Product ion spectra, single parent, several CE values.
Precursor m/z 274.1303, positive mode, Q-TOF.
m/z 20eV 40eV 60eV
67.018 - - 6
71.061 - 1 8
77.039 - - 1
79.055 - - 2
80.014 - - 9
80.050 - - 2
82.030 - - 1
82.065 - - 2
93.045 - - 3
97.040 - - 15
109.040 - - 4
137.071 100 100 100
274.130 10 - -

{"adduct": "[M+H]+", "fragments": "137.071 C7H9N2O+; 97.040 C4H5N2O+", "formula": "C13H15N5O2", "smiles": "Cc1nccnc1C(=O)NCc1cc2n(n1)CCCO2"}
